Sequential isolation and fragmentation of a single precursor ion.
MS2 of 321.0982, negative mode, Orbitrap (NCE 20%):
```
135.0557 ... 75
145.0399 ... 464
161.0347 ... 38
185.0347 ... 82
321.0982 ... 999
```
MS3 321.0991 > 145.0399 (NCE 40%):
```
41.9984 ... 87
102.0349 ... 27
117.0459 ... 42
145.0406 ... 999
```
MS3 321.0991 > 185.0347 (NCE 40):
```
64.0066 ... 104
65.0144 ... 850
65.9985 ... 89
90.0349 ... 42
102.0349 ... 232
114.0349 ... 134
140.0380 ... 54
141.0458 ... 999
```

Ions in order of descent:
C17H13N4O3- -(C9H8N2O2)-> C8H5N2O-
C17H13N4O3- -(C7H8N2O)-> C10H5N2O2-
ADDUCT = [M-H]-
FORMULA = C17H14N4O3
SMILES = c1nc2ccccc2c(=O)n1CC(=O)NNC(=O)c1ccccc1
